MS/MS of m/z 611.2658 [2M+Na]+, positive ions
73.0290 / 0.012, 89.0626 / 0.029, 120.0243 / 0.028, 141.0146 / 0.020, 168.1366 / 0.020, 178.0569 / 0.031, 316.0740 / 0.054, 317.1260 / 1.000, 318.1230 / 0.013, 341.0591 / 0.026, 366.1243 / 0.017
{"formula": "C15H19FN2O3", "smiles": "c1(C(=O)N(C)C2(C(=O)OC)CCCCC2)ccncc1F", "instrument": "Bruker timsTOF Pro 2", "collision_energy": "60 eV", "ccs": "237.5"}
